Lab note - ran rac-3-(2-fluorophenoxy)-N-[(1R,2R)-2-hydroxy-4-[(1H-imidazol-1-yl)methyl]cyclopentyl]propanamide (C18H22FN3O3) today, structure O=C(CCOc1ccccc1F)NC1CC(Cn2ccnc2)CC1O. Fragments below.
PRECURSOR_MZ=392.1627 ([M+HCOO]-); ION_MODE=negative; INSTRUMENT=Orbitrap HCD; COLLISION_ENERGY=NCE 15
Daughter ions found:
1) 346.1569 999
2) 234.1241 242
3) 111.0247 945
4) 44.9977 208
